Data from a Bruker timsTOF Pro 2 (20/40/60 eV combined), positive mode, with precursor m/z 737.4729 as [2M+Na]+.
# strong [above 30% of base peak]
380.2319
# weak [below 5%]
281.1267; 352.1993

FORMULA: C21H31N3O2
SMILES: O=C(CCNC(=O)NC1CCCCC1)NCC1(c2ccccc2)CCC1
